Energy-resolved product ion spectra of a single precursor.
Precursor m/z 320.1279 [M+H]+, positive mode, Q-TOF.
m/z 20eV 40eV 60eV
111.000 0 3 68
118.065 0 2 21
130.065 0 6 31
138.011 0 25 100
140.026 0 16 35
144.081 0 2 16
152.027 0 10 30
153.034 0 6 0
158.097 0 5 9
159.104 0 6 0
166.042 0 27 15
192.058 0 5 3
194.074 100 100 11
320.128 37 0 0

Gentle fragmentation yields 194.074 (C11H13ClN+) as the main ion, while stronger fragmentation makes 138.011 (C7H5ClN+) the main ion.
fragments	194.074 C11H13ClN+, 166.042 C9H9ClN+, 152.027 C8H7ClN+, 144.081 C10H10N+, 140.026 C7H7ClN+, 138.011 C7H5ClN+, 130.065 C9H8N+, 118.065 C8H8N+
formula	C15H18ClN5O
smiles	Cc1n[nH]nc1C(=O)NC1CCCN(c2ccccc2Cl)C1
name	N-[1-(2-chlorophenyl)piperidin-3-yl]-5-methyl-2H-1,2,3-triazole-4-carboxamide
